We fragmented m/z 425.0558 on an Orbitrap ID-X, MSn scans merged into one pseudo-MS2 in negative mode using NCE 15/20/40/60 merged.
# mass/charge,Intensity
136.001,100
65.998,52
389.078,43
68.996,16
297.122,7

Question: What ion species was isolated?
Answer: [M+Cl]-
Question: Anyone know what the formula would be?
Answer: C16H17F3N2O4S
Question: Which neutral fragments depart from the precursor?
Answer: ClH (hydrogen chloride) to 389.078
Question: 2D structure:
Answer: O=S(=O)(NCCC1=CCCCC1)c1ccc(-c2cc(C(F)(F)F)on2)o1
Question: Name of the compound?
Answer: N-[2-(CYCLOHEX-1-EN-1-YL)ETHYL]-5-[5-(TRIFLUOROMETHYL)-1,2-OXAZOL-3-YL]FURAN-2-SULFONAMIDE
